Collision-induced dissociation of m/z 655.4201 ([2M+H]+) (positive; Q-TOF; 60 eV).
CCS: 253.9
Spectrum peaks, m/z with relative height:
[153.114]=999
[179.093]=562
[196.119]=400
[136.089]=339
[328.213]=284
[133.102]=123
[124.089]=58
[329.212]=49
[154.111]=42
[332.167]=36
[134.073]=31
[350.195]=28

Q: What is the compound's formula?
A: C18H25N5O
Q: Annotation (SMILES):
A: Cc1cc(C)cc(C(C)NC(=O)NCc2nnc3n2CCCC3)c1
